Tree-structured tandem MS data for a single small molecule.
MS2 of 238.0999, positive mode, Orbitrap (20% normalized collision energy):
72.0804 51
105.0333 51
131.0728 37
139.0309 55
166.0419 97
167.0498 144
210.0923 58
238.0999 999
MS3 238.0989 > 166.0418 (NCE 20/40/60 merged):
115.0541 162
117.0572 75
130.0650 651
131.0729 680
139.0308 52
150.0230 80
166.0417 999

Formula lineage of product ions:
C13H17ClNO+ -(C4H8O)-> C9H9ClN+
- What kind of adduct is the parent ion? [M+H-H2O]+
- Give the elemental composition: C13H18ClNO2
- Based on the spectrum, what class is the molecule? Organoheterocyclic compounds / Oxazinanes
- Structure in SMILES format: CC1NC(C)(C)COC1(O)c1cccc(Cl)c1
- Assigned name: Radafaxine
